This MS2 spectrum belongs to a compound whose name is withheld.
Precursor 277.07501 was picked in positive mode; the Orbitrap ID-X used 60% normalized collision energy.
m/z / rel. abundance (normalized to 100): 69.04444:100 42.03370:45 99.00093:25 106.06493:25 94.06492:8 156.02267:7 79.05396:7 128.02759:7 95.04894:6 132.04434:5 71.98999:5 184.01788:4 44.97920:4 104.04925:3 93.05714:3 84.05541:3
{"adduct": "[M+H]+", "neutral_mass": "276.0681", "precursor_ion": "C12H13N4O2S+", "fragments": "156.02267 C5H6N3OS+; 132.04434 C8H6NO+; 128.02759 C4H6N3S+; 106.06493 C7H8N+; 94.06492 C6H8N+; 79.05396 C6H7+; 71.98999 C2H2NS+; 42.03370 C2H4N+", "formula": "C12H12N4O2S", "groups": "amide, thioether, benzene ring", "smiles": "c1(SCC(=O)Nc2ccccc2)nc(=O)c(C)n[nH]1"}
